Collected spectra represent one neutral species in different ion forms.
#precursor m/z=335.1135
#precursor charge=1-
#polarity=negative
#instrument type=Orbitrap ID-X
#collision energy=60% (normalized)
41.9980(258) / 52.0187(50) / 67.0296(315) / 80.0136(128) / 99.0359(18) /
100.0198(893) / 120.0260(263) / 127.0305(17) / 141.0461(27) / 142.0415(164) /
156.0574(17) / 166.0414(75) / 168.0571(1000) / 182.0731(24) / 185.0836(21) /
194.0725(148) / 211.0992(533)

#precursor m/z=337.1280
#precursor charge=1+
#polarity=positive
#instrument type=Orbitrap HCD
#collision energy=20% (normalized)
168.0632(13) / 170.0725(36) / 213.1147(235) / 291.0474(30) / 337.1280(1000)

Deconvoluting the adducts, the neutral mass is 336.1208 from 335.1135 as [M-H]-; 336.1207 from 337.1280 as [M+H]+.
Formula: C13H16F4N4O2
Fragments: from the [M-H]- precursor, 100.0198 C4H3FNO-, 52.0187 C3H2N-, 41.9980 CNO-
Smiles: c1(F)c(C)nc(N2CCN(C(=O)CCC(F)(F)F)CC2)[nH]c1=O
